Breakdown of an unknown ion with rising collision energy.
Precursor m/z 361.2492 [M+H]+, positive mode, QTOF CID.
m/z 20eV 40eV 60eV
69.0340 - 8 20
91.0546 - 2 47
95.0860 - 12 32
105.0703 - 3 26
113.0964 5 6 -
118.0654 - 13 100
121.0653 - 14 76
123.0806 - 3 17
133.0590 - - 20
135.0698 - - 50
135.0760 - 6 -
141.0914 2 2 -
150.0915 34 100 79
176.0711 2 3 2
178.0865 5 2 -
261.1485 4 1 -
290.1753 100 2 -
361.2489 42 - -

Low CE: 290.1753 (C17H24NO3+) most intense. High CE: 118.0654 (C8H8N+) most intense.
fragments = 290.1753 C17H24NO3+; 150.0915 C9H12NO+; 135.0698 C8H9NO+; 123.0806 C8H11O+; 121.0653 C8H9O+; 118.0654 C8H8N+; 105.0703 C8H9+; 95.0860 C7H11+
formula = C21H32N2O3
smiles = COc1ccccc1C(CNC(=O)C1CCOC1C(C)C)N1CCCC1
